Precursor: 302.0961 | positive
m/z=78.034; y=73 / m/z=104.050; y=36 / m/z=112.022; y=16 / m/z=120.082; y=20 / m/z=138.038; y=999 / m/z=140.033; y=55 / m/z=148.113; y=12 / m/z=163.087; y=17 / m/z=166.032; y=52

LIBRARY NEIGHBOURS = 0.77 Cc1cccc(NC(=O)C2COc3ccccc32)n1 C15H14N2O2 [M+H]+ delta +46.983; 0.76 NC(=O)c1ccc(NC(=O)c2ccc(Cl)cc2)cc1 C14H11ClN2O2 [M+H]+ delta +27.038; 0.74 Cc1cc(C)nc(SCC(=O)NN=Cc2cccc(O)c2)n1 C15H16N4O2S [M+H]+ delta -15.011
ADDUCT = [M+H]+
CANDIDATE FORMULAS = C15H15N3O2S (+1.1 ppm), C10H10F3N7O (-3.6 ppm), C9H18Cl2FN5O (+5.2 ppm); 44 CHNOPSFCl formulas within 10 ppm
FORMULA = C15H15N3O2S
FRAGMENTS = 166.032 C8H8NOS+, 138.038 C7H8NS+, 104.050 C7H6N+, 78.034 C5H4N+
RDBE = 10
SMILES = CC(Sc1ccccn1)C(=O)Nc1ccc(C(N)=O)cc1
NAME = 4-[2-(pyridin-2-ylsulfanyl)propanamido]benzamide
INSTRUMENT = Bruker timsTOF Pro 2
COLLISION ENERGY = 40 eV
CCS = 175.1
